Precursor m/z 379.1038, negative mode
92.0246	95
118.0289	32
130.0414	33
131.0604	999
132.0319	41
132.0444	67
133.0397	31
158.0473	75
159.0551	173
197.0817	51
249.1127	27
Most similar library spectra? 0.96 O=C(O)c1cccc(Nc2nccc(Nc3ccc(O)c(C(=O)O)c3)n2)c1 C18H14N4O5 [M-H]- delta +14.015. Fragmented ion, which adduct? [M-H]-. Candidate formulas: C15H20F3N2O4P (-0.5 ppm), C15H21FO10 (-2.1 ppm), C19H16N4O5 (-2.6 ppm), C19H22ClFN2OS (-3.9 ppm); 75 CHNOPSFCl formulas within 5 ppm. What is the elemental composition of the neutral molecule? C19H16N4O5. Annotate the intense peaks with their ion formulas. 132.0444 C8H6NO-; 118.0289 C7H4NO-; 92.0246 C4H2N3-. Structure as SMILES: O=C(O)Cc1ccc(Nc2nccc(Nc3ccc(O)c(C(=O)O)c3)n2)cc1. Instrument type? Orbitrap ID-X. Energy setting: NCE 60%.
